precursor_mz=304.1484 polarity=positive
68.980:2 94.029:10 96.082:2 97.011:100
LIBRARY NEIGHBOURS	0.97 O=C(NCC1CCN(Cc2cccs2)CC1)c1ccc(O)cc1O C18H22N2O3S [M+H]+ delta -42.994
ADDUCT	[M+H]+
NEUTRAL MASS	303.1405
CANDIDATE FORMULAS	C16H21N3OS (+1.9 ppm), C15H23ClFNO2 (+3.3 ppm), C7H20F2N7O2P (+8.9 ppm), C13H25N3OS2 (-9.2 ppm); 28 CHNOPSFCl formulas within 10 ppm
FORMULA	C16H21N3OS
SMILES	C1CC(CNC(=O)c2cc[nH]c2)CCN1Cc1cccs1
INSTRUMENT	Bruker timsTOF Pro 2
COLLISION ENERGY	60 eV
CCS	170.0
